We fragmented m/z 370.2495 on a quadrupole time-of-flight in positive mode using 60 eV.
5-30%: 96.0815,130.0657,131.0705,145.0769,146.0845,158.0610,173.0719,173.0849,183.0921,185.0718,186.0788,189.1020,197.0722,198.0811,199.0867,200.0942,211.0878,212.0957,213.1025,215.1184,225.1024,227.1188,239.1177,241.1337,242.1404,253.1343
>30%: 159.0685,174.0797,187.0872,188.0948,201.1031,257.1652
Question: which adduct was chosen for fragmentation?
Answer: [M+H]+
Question: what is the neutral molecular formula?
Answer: C22H31N3O2
Question: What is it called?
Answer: N-{[1-(8-methoxy-3-methylquinolin-4-yl)piperidin-3-yl]methyl}-2,2-dimethylpropanamide
Question: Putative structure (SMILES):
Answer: COc1cccc2c(N3CCCC(CNC(=O)C(C)(C)C)C3)c(C)cnc12
